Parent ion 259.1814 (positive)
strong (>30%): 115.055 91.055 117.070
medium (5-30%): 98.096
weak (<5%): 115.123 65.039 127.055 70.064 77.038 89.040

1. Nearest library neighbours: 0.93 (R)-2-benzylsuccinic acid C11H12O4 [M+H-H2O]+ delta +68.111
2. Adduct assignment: [M+H-NH3]+
3. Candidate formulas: C14H30NO2P (-2.7 ppm), C16H25N3O (+3.3 ppm), C9H22FN9 (+8.9 ppm), C13H29N3OS (-8.9 ppm); 6 CHNOPSFCl formulas within 10 ppm
4. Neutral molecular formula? C16H25N3O
5. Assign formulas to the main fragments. 117.070 C9H9+, 115.055 C9H7+, 98.096 C6H12N+, 91.055 C7H7+
6. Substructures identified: amide, primary amine, secondary amine, benzene ring, piperazine
7. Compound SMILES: CC1CN(C(=O)CCC(N)c2ccccc2)CC(C)N1
8. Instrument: Bruker timsTOF Pro 2
9. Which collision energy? 60 eV
10. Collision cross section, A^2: 163.0
